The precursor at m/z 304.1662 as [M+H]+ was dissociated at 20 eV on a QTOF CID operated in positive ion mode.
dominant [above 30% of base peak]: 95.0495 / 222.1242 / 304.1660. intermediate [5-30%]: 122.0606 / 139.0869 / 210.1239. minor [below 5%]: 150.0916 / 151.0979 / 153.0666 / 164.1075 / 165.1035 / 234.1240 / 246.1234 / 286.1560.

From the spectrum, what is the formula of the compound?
C16H21N3O3
What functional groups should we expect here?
tertiary amine; furan; pyrimidine
Structure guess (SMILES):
Cc1ccc(CN(Cc2cc(=O)n(C)c(=O)n2C)C2CC2)o1
